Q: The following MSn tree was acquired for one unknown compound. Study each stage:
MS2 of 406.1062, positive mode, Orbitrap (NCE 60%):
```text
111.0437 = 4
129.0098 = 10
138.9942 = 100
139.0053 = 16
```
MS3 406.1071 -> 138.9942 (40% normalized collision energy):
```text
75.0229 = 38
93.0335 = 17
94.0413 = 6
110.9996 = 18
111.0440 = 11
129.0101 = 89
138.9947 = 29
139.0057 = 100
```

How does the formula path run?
C21H17ClN5O2+ -(C14H13N5O)-> C7H4ClO+
{"adduct": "[M+H]+", "formula": "C21H16ClN5O2", "smiles": "c1cccc(Cl)c1C(=O)Nc1c(C#N)c2nc3ccccc3nc2n1CCOC", "name": "2-chloro-N-[3-cyano-1-(2-methoxyethyl)-1H-pyrrolo[2,3-b]quinoxalin-2-yl]benzamide"}
